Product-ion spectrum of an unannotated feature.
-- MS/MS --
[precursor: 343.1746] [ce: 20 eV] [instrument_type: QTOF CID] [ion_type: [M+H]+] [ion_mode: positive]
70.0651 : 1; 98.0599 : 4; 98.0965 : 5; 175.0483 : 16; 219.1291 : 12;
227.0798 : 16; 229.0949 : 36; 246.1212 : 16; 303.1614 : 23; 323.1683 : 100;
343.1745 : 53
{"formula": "C16H21F3N4O", "smiles": "O=C(CNC1CC1)NC1CCN(c2ccc(C(F)(F)F)cn2)CC1"}
